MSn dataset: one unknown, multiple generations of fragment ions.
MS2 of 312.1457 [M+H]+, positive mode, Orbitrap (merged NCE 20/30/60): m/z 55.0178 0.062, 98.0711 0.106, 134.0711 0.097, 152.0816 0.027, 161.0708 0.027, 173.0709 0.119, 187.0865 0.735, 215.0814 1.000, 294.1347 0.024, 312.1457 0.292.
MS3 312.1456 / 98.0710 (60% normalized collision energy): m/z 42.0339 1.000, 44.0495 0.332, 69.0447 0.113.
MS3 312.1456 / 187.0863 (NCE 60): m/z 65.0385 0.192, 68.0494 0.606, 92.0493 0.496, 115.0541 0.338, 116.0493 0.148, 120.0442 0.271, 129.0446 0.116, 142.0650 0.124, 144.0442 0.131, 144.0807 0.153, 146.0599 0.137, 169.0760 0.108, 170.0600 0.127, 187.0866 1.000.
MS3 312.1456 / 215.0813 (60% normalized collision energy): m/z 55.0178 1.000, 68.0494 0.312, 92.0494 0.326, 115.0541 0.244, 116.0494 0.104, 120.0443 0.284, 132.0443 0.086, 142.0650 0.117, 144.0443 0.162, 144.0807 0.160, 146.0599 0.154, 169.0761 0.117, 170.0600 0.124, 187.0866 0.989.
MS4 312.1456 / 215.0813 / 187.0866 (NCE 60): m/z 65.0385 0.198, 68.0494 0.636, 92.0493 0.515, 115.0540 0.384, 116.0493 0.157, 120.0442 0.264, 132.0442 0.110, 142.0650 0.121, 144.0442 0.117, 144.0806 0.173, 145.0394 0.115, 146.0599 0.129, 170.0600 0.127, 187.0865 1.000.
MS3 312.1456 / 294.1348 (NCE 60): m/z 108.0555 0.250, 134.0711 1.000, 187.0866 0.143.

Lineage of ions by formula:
C16H18N5O2+, minus C12H10N2O2 gives C4H8N3+
C16H18N5O2+, minus C5H7N3O gives C11H11N2O+
C16H18N5O2+, minus C4H7N3 gives C12H11N2O2+, minus CO gives C11H11N2O+
C16H18N5O2+, minus H2O gives C16H16N5O+
Question: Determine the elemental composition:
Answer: C16H17N5O2
Question: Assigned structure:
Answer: Cn1cc(NC(=O)CCCc2nc(=O)c3ccccc3[nH]2)cn1
